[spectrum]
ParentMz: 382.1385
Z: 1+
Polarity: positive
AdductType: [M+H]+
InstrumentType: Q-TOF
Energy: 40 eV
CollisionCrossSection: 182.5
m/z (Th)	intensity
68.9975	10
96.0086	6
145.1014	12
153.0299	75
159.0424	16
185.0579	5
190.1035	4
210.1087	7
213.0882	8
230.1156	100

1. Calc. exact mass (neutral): 381.1300
2. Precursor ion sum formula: C18H19F3N3O3+
3. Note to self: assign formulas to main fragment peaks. 230.1156 C12H15F3N+; 159.0424 C8H6F3+; 153.0299 C6H5N2O3+
4. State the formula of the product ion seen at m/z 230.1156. C12H15F3N+
5. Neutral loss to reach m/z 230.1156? C6H4N2O3
6. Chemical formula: C18H18F3N3O3
7. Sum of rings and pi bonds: 10
8. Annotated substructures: amide; benzene ring; piperidine; pyrimidine; trifluoromethyl
9. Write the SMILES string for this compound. Cn1c(=O)[nH]cc(C(=O)N2CCCC(c3cccc(C(F)(F)F)c3)C2)c1=O
